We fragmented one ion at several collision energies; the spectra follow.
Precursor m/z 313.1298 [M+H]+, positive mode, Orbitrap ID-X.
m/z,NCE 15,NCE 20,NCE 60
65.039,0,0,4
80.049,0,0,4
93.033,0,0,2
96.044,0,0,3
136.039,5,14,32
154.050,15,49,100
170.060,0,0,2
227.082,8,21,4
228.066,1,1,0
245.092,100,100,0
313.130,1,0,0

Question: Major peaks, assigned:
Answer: 245.092 C13H13N2O3+, 227.082 C13H11N2O2+, 136.039 C7H6NO2+
Question: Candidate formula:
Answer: C16H16N4O3
Question: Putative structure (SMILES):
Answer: Cn1cccc(C(=O)NCC(c2ccco2)n2cccn2)c1=O
